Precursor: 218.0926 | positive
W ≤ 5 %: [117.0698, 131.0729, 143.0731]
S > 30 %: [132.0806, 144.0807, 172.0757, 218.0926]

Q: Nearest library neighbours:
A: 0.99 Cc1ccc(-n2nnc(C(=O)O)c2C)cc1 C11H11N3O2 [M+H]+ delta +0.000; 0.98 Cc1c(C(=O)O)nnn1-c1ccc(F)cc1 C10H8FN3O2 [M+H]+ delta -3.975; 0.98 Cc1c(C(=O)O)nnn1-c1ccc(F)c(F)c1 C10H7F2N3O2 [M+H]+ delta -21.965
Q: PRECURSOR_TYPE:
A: [M+H]+
Q: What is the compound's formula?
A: C11H11N3O2
Q: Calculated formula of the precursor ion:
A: C11H12N3O2+
Q: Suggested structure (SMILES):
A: Cc1cccc(-n2nnc(C(=O)O)c2C)c1
Q: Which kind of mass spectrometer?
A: Orbitrap ID-X
Q: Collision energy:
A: 20% (normalized)
